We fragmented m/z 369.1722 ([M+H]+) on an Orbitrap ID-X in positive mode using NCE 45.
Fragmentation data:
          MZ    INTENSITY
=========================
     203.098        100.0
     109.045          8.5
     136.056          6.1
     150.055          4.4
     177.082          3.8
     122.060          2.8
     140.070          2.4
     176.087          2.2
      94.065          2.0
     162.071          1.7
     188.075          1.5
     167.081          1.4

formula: C20H21FN4O2
smiles: Cc1c(C(C)NC(=O)c2onc3c2CCCC3)cnn1-c1ccc(F)cc1
